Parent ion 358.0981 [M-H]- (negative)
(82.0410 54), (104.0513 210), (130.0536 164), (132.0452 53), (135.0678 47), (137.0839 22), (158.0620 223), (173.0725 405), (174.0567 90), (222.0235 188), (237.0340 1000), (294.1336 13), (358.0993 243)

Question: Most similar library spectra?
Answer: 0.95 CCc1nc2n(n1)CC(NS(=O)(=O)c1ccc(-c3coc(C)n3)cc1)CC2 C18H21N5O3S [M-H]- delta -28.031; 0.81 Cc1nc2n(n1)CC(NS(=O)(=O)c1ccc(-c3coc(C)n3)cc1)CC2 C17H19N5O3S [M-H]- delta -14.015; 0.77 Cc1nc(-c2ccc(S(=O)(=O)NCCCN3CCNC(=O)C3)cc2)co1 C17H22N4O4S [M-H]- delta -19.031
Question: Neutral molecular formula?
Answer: C16H17N5O3S
Question: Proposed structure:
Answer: Cc1nc(-c2ccc(S(=O)(=O)NC3CCc4ncnn4C3)cc2)co1
Question: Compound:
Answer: 4-(2-methyl-1,3-oxazol-4-yl)-N-{5H,6H,7H,8H-[1,2,4]triazolo[1,5-a]pyridin-6-yl}benzene-1-sulfonamide
Question: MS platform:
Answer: Bruker timsTOF Pro 2
Question: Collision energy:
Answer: 40 eV
Question: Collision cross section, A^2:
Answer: 189.5
